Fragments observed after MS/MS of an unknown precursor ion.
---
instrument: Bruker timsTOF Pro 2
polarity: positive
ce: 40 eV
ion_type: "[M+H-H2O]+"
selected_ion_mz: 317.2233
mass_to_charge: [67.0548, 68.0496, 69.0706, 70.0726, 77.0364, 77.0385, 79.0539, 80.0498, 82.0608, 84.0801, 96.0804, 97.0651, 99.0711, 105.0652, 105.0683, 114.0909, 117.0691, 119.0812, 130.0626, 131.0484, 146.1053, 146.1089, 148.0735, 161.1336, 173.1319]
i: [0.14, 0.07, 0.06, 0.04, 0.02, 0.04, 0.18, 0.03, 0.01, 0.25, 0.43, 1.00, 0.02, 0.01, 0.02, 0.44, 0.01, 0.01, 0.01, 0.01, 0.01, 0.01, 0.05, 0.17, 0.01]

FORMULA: C19H30N2O3
SMILES: C(C)(C)(C)c1ccc(CCNC(=O)NCC2(O)CCOCC2)cc1
